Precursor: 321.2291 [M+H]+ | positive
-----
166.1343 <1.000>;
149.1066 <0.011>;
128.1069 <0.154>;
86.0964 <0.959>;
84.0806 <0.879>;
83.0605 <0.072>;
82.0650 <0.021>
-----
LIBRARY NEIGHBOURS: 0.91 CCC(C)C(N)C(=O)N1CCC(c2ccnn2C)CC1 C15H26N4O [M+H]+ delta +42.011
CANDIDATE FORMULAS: C17H28N4O2 (+1.9 ppm), C10H25FN10O (+6.7 ppm), C15H27F3N4 (+9.5 ppm); 12 CHNOPSFCl formulas within 10 ppm
FORMULA: C17H28N4O2
RDBE: 6
SMILES: CC(=O)NC(CC(C)C)C(=O)N1CCC(c2c[nH]nc2C)CC1
INSTRUMENT: Bruker timsTOF Pro 2
COLLISION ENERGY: 40 eV
CCS: 182.9
